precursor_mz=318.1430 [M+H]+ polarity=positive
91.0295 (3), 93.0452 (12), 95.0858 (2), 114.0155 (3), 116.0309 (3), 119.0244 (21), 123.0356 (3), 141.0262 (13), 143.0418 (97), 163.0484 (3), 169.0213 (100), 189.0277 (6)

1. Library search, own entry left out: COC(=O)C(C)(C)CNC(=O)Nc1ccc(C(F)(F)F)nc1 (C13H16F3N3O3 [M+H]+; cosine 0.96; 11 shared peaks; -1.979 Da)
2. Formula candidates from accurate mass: C9H24N3O7P (+1.7 ppm), C14H18F3N3O2 (+1.9 ppm), C12H23N5OS2 (+4.2 ppm), C7H15F4N9O (+6.8 ppm), C9H25ClN5O3P (-8.3 ppm); 39 CHNOPSFCl formulas within 10 ppm
3. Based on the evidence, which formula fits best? C14H18F3N3O2
4. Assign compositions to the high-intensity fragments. 169.0213 C7H3F2N2O+, 143.0418 C6H5F2N2+, 119.0244 C6H3N2O+
5. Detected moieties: alcohol; urea; pyridine; trifluoromethyl
6. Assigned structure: O=C(NCC1CCCCC1O)Nc1ccc(C(F)(F)F)nc1
7. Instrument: Bruker timsTOF Pro 2
8. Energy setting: 60 eV
9. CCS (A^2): 172.1
